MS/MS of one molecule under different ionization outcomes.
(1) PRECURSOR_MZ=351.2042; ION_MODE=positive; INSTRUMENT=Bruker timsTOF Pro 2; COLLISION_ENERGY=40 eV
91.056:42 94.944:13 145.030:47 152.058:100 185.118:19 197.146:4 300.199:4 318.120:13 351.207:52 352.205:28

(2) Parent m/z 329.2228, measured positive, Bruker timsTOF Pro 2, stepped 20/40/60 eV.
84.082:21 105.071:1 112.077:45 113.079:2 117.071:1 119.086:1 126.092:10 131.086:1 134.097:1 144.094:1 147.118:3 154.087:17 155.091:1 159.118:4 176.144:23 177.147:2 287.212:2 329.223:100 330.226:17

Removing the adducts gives 328.2150 from 351.2042 as [M+Na]+, 328.2155 from 329.2228 as [M+H]+.
Question: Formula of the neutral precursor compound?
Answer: C20H28N2O2
Question: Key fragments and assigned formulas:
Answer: from the [M+Na]+ precursor, 185.118 C11H16NNa+, 152.058 C7H8N2O2+, 91.056 C7H7+
Question: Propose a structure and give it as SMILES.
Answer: CC(=O)N1CCCC(C(=O)N2CCc3c(cccc3C(C)C)C2)C1
